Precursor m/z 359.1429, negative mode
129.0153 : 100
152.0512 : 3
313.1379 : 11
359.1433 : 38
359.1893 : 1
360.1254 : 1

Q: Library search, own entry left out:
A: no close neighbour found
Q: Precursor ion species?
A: [M+HCOO]-
Q: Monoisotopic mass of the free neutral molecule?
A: 314.1442
Q: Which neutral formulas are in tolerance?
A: C15H20F2N2O3 (+1.6 ppm), C11H27N2O4PS (+5.7 ppm), C15H20F6 (-7.1 ppm), C17H27ClOS (-7.7 ppm), C14H22N2O6 (-9.8 ppm); 39 CHNOPSFCl formulas within 10 ppm
Q: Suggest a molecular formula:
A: C15H20F2N2O3
Q: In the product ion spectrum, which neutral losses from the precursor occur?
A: CH2O2 (formic acid from the adduct) to 313.1379
Q: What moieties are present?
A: alcohol, urea, benzene ring, aryl fluoride
Q: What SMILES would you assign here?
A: O=C(NCCOc1ccc(F)cc1F)NCC1CCCC1O
Q: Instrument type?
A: Bruker timsTOF Pro 2
Q: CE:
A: 20 eV
Q: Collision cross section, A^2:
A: 184.5
